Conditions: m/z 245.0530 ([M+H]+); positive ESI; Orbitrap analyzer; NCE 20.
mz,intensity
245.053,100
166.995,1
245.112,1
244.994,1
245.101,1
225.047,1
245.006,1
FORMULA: C10H7F3N2O2
SMILES: Cn1c(C(F)(F)F)nc2cc(C(=O)O)ccc21
